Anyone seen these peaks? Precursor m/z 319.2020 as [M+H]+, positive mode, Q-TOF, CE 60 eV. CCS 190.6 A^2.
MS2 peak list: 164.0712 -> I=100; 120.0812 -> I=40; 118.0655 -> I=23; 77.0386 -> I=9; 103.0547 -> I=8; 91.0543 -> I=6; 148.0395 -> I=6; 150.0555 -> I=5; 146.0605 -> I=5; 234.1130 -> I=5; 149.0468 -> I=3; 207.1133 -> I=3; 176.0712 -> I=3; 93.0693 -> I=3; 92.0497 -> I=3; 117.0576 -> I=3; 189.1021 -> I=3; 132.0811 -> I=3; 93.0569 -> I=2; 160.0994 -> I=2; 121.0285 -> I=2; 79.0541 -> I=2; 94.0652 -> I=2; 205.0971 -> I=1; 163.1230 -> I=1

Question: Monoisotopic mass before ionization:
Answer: 318.1943
Question: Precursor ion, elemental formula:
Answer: C18H27N2O3+
Question: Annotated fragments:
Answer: 164.0712 C9H10NO2+, 150.0555 C8H8NO2+, 148.0395 C8H6NO2+, 120.0812 C8H10N+, 118.0655 C8H8N+, 103.0547 C8H7+, 91.0543 C7H7+, 77.0386 C6H5+
Question: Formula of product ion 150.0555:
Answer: C8H8NO2+
Question: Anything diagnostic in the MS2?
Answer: 77.0386 = phenyl
Question: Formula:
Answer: C18H26N2O3
Question: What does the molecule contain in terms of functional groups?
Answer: ester; tertiary amine; aniline nitrogen; benzene ring; piperazine
Question: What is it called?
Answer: oxolan-3-yl 4-[4-(propan-2-yl)piperazin-1-yl]benzoate
Question: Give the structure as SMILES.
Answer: CC(C)N1CCN(c2ccc(C(=O)OC3CCOC3)cc2)CC1
